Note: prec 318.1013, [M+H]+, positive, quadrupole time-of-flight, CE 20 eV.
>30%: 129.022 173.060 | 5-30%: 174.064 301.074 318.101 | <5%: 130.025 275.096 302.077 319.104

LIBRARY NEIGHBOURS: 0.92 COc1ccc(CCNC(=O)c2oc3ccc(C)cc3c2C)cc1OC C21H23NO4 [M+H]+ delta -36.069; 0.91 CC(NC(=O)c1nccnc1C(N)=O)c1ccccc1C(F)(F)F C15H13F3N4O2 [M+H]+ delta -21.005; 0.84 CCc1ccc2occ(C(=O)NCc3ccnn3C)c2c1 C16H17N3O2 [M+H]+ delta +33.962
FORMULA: C16H16ClN3O2
FRAGMENTS: 301.074 C16H14ClN2O2+; 173.060 C11H9O2+; 129.022 C5H6ClN2+
NEUTRAL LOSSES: H3N (ammonia) to 301.074
SMILES: CCc1ccc2occ(C(=O)NCc3nn(C)cc3Cl)c2c1
